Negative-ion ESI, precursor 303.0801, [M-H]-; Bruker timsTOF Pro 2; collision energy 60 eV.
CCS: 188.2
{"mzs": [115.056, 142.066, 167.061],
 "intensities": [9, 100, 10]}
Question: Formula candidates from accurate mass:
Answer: C11H20F3O2PS (0.0 ppm), C15H16N2O3S (-2.6 ppm), C9H22FN2O2PS2 (+9.7 ppm); 59 CHNOPSFCl formulas within 10 ppm
Question: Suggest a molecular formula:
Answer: C15H16N2O3S
Question: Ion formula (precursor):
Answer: C15H15N2O3S-
Question: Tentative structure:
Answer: O=C(NC1CCS(=O)(=O)C1)c1c[nH]cc1-c1ccccc1
